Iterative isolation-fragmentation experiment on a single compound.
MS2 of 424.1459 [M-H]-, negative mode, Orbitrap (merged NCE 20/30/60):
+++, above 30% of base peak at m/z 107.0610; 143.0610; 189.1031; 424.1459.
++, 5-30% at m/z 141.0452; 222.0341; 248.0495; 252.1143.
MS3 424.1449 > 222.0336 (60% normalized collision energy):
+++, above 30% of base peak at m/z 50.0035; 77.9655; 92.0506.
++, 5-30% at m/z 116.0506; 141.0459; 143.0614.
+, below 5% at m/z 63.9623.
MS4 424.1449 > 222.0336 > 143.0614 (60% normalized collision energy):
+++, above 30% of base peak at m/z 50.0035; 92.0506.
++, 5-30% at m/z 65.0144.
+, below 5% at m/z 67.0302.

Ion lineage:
C21H22N5O3S- -(C12H14N2O)-> C9H8N3O2S- -(HNO2S)-> C9H7N2-
FORMULA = C21H23N5O3S
SMILES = Cc1ccc(NC(=O)C2CCCN(S(=O)(=O)c3cnn(-c4ccccc4)c3)C2)nc1
